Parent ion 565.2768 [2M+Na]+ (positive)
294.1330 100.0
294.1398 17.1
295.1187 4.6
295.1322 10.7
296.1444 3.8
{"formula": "C14H17N5O", "precursor_ion": "C28H34N10NaO2+", "instrument": "Bruker timsTOF Pro 2", "collision_energy": "20 eV", "ccs": "238.6"}
